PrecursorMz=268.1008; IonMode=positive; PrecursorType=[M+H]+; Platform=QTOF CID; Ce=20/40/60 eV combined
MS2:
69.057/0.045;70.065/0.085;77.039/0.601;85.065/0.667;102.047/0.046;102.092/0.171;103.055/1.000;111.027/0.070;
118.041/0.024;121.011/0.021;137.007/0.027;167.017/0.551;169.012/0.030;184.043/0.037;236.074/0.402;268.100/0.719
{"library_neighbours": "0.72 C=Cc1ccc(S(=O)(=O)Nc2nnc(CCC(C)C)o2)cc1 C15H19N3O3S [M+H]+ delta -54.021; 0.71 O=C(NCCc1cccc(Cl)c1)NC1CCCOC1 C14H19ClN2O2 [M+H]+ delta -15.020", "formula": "C13H17NO3S", "fragments": "236.074 C12H14NO2S+, 167.017 C8H7O2S+, 111.027 C6H7S+, 103.055 C8H7+, 102.092 C5H12NO+, 85.065 C5H9O+, 77.039 C6H5+, 70.065 C4H8N+", "rdbe": "6", "smiles": "COC1CC(NC2CS(=O)(=O)c3ccccc32)C1"}
